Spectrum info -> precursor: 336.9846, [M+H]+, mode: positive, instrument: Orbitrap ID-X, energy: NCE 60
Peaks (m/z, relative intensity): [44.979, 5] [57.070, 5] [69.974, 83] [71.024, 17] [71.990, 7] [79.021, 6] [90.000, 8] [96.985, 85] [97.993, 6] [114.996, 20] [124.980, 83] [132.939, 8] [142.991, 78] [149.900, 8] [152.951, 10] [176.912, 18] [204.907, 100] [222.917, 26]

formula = C10H13BrN2O4S
smiles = COC(=O)c1nc(NC(=O)OC(C)(C)C)sc1Br
